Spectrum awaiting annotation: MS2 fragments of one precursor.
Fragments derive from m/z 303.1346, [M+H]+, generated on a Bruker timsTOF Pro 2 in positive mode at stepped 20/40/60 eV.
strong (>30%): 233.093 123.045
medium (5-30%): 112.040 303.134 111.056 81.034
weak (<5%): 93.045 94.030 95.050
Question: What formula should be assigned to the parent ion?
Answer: C16H19N2O4+
Question: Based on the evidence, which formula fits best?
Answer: C16H18N2O4
Question: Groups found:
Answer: amide, pyridine, furan
Question: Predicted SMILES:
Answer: Cc1cc(C(=O)Nc2ccnc(OC3CCOC3)c2)c(C)o1
